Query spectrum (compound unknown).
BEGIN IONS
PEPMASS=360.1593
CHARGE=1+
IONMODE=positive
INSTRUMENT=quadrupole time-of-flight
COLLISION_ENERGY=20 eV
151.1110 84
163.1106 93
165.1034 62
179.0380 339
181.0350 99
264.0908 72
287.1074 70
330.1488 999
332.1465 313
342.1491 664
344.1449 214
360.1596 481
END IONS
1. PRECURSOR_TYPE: [M+H]+
2. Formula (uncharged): C18H22ClN5O
3. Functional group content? secondary amine; benzene ring; imidazole; pyrazole; aryl chloride
4. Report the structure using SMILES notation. Cc1c(C2OCCC2NCc2nc3cc(Cl)ccc3n2C)cnn1C
5. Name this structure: (2R,3S)-N-[(5-chloro-1-methyl-1H-1,3-benzodiazol-2-yl)methyl]-2-(1,5-dimethyl-1H-pyrazol-4-yl)oxolan-3-amine
